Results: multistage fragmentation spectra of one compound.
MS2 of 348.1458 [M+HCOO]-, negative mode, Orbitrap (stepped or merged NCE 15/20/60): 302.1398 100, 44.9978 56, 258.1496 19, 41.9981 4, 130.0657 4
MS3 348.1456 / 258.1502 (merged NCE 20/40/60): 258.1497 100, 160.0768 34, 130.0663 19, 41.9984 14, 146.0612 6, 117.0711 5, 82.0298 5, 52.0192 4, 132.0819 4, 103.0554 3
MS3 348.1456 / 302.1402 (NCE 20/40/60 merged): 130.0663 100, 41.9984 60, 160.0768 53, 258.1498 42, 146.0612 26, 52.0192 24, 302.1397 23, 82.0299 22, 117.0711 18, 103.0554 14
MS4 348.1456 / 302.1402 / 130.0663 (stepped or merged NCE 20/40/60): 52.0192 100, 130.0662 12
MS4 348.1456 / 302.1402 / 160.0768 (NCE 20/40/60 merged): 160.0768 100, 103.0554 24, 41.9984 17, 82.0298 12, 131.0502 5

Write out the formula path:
C18H22NO6-, minus C2H2O4 gives C16H20NO2-
C18H22NO6-, minus CH2O2 gives C17H20NO4-, minus C8H12O4 gives C9H8N-
C18H22NO6-, minus CH2O2 gives C17H20NO4-, minus C7H10O3 gives C10H10NO-
FORMULA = C17H21NO4
SMILES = O=C1OC(C(=O)NCC2(O)CCCCC2)Cc2ccccc21
